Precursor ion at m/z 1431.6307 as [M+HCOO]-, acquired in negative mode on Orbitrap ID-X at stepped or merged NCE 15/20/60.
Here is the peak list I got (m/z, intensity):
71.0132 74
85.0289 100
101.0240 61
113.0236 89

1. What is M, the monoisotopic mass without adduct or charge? 1386.6303
2. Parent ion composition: C64H103O35-
3. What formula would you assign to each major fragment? 101.0240 C4H5O3-, 85.0289 C4H5O2-, 71.0132 C3H3O2-
4. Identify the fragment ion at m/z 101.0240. C4H5O3-
5. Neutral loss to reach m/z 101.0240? C60H98O32
6. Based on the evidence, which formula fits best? C63H102O33
7. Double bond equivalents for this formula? 13
8. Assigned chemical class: Lipids and lipid-like molecules > Prenol lipids
9. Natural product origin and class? Terpenoids / Triterpenoids
10. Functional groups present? ester; alcohol; glycoside
11. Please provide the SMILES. CC1OC(OC2C(OC(=O)C34CCC(C)(C)CC3C3=CCC5C6(C)CC(O)C(OC7OC(COC8OC(CO)C(O)C(O)C8O)C(O)C(O)C7O)C(CO)(CO)C6CCC5(C)C3(C)CC4O)OCC(O)C2O)C(O)C(O)C1OC1OCC(O)C(OC2OCC(O)(CO)C2O)C1O
12. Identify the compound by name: platycodin D3
13. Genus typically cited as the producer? Platycodon
